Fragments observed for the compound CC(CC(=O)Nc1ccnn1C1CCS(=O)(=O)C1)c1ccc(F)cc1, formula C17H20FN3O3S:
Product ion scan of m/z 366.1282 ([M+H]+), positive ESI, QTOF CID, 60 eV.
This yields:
strong (>30%): 84.056 [C3H6N3+] 103.055 [C8H7+] 119.017 [C4H7O2S+] 123.061 [C8H8F+]
medium (5-30%): 77.039 109.045 [C7H6F+]
weak (<5%): 102.047 108.056 [C5H6N3+] 202.065
CCS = 175.8
